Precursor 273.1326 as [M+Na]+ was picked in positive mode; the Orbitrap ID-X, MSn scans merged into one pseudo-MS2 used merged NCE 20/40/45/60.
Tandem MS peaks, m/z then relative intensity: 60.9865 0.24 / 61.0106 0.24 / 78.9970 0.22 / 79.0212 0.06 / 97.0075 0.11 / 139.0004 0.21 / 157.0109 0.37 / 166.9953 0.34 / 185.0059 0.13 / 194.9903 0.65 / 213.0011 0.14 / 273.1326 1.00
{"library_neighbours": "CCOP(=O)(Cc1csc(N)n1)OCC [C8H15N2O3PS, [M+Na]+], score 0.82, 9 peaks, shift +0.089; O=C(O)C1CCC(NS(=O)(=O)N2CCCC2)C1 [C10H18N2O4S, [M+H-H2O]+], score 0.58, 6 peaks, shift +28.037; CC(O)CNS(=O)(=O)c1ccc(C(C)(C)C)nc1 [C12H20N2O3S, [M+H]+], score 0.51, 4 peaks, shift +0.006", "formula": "C12H18N4O2", "smiles": "Cc1nnc(N2CCCC(N3CCCC3=O)C2)o1"}
